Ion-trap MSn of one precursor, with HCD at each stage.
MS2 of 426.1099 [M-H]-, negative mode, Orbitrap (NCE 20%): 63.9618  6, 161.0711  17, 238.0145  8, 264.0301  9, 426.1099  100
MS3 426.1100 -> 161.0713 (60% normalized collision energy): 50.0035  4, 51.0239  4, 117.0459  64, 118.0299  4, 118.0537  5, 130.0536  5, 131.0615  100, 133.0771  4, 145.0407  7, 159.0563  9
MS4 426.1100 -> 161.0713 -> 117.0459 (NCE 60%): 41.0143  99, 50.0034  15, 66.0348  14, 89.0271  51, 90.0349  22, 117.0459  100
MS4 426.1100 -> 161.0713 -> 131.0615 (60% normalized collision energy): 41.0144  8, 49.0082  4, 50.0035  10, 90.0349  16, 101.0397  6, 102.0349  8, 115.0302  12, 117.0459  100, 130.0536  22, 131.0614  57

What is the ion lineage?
C19H19F3N3O3S- -(C10H10F3NO2S)-> C9H9N2O- -(C2H4O)-> C7H5N2-
C19H19F3N3O3S- -(C10H10F3NO2S)-> C9H9N2O- -(CH2O)-> C8H7N2-
1. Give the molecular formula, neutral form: C19H20F3N3O3S
2. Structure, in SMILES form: Cc1nn(CCNS(=O)(=O)Cc2ccc(C(F)(F)F)cc2)c(C)c1-c1ccco1
